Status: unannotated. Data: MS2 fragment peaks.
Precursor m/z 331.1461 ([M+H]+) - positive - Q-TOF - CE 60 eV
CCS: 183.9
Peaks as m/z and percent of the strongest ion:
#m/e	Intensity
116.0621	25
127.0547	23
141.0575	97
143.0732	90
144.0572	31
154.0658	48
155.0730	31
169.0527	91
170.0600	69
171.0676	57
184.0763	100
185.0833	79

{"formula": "C18H19FN2O3", "smiles": "c1(-c2ccc(OC)cc2)cncc(C(=O)N2CC(F)CC2CO)c1"}
